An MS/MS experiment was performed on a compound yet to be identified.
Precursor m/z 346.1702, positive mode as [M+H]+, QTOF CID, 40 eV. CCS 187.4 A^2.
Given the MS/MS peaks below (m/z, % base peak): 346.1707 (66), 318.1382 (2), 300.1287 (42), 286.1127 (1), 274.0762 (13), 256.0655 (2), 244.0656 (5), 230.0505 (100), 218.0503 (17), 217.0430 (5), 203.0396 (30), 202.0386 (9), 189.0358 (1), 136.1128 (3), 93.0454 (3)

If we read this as [M+H]+, the neutral should be 346.1702 - 1.0073 = 345.1629 Da.
Filtering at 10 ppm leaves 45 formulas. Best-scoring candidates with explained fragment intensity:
C11H22F3N5O4 +1.5 ppm, 99%
C17H23N5OS +1.7 ppm, 96%
C16H25ClFN3O2 +2.9 ppm, 99%
C15H25FN3O3P +3.4 ppm, 99%
The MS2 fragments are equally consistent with C17H23N5OS and with C11H22F3N5O4; C17H23N5OS is the formula (+1.7 ppm, RDBE 9).
The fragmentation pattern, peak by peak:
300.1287 C15H18N5S+, loss of ethanol (C2H6O)
274.0762 C12H12N5OS+, loss of C5H12
230.0505 C10H8N5S+, loss of C7H16O
218.0503 C9H8N5S+, loss of C8H16O
203.0396 C9H7N4S+, loss of C8H17NO
Substructures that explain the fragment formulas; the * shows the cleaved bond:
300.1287 *C(CCNc1ccc2nnc(-c3ccsc3)n2n1)C(C)C
274.0762 *OC(*)CCNc1ccc2nnc(-c3ccsc3)n2n1
230.0505 *CNc1ccc2nnc(-c3ccsc3)n2n1
218.0503 *Nc1ccc2nnc(-c3ccsc3)n2n1
Matched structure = N-(3-ethoxy-4-methylpentyl)-3-(thiophen-3-yl)-[1,2,4]triazolo[4,3-b]pyridazin-6-amine, C17H23N5OS, CCOC(CCNc1ccc2nnc(-c3ccsc3)n2n1)C(C)C
